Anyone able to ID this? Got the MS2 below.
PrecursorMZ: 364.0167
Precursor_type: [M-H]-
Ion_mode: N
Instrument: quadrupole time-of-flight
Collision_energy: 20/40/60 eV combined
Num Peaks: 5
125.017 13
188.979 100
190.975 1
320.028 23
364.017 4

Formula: C15H12ClN3O4S
Smiles: c1(Cl)ccc(C)c(S(=O)(=O)Nc2ccc3[nH]nc(C(=O)O)c3c2)c1
